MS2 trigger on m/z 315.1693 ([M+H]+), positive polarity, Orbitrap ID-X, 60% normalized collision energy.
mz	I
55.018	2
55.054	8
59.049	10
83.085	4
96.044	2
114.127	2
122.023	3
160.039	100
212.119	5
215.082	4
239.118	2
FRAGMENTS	160.039 C9H6NO2+, 83.085 C6H11+, 59.049 C3H7O+, 55.054 C4H7+
FORMULA	C18H22N2O3
GROUPS	amide; imide; benzene ring
SMILES	CN(C(=O)CCN1C(=O)c2ccccc2C1=O)C1CCCCC1
